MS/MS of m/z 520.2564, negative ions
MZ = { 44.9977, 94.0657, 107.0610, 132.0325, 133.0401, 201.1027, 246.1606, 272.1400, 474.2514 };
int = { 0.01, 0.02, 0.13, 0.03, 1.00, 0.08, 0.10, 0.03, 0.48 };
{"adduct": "[M+HCOO]-", "formula": "C27H33N5O3", "fragments": "474.2514 C27H32N5O3-, 246.1606 C14H20N3O-, 201.1027 C12H13N2O-, 133.0401 C7H5N2O-, 107.0610 C6H7N2-", "rdbe": "14", "smiles": "C1CCCCN(CC(=O)Nc2cccc(NC(=O)C3CCN(c4nc5ccccc5o4)CC3)c2)C1", "instrument": "Orbitrap ID-X", "collision_energy": "merged NCE 15/20/60"}
